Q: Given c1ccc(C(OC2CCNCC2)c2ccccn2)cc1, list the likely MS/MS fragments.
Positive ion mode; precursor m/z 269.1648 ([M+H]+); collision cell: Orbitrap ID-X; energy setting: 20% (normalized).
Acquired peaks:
DOMINANT, over 30%	168.081 [C12H10N+]
INTERMEDIATE, 5 to 30%	84.081 [C5H10N+], 186.091 [C12H12NO+], 269.165 [C17H21N2O+]
